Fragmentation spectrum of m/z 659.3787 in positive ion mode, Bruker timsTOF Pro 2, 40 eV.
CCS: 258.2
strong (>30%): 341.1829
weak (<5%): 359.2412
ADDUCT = [2M+Na]+
FORMULA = C18H26N2O3
RDBE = 7
SMILES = CCOCc1ccccc1CNC(=O)CN1CC(O)C2(CC2)C1
